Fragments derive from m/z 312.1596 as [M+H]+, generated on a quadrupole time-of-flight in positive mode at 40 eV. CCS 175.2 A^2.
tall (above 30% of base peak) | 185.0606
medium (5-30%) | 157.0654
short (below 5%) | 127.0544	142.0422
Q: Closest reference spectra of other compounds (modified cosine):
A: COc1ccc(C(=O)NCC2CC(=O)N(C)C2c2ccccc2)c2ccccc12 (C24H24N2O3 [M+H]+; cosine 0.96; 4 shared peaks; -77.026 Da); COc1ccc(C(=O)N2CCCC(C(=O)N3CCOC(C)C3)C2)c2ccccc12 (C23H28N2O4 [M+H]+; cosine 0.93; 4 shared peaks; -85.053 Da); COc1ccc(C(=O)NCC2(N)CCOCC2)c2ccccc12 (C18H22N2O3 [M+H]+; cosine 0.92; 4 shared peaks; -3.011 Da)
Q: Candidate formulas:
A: C19H21NO3 (+0.6 ppm), C14H24F3NOS (-2.4 ppm), C9H22FN7O2S (-5.3 ppm), C17H20F3NO (+8.4 ppm), C15H17N7O (+9.2 ppm); 30 CHNOPSFCl formulas within 10 ppm
Q: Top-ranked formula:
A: C19H21NO3
Q: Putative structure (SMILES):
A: c1ccc2c(OC)ccc(C(=O)N3CCC(O)(C4CC4)C3)c2c1
